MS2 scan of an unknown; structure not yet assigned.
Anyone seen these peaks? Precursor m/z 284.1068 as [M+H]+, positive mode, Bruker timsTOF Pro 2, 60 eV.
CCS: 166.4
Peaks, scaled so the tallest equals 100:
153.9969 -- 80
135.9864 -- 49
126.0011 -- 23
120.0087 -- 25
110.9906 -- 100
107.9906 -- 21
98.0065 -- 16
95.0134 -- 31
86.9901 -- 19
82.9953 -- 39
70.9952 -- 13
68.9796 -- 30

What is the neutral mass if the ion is [M+H]+? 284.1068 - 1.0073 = 283.0995 Da.
Mass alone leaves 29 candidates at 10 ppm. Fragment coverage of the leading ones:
C12H17N3O3S +1.6 ppm, 100%
C7H18ClN7OS +4.7 ppm, 57%
C9H15F2N3O5 +5.5 ppm, 70%
C12H20ClF2NS +7.8 ppm, 44%
C14H15F2NO3 -8.7 ppm, 64%
The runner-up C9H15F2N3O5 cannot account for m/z 135.9864, which C12H17N3O3S explains as C6H2NOS+.
Going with C12H17N3O3S here - most fragments fit it, +1.6 ppm off, RDBE 6.
Interpreting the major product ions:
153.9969 C6H4NO2S+, loss of C6H14N2O
135.9864 C6H2NOS+, loss of C6H16N2O2
126.0011 C5H4NOS+, loss of C7H14N2O2
110.9906 C5H3OS+, loss of C7H15N3O2
107.9906 C5H2NS+, loss of C7H16N2O3
98.0065 C4H4NS+, loss of C8H14N2O3
95.0134 C5H3O2+, loss of C7H15N3OS
82.9953 C4H3S+, loss of C8H15N3O3
Interpreted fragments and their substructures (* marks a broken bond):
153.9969 *C(=O)c1cc(C(N)=O)cs1
135.9864 *CNC(=O)c1cc(*)cs1
126.0011 *c1cc(C(N)=O)cs1
82.9953 *c1csc(*)c1
Best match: CN1CCOC(CNC(=O)c2cc(C(N)=O)cs2)C1 [C12H17N3O3S]
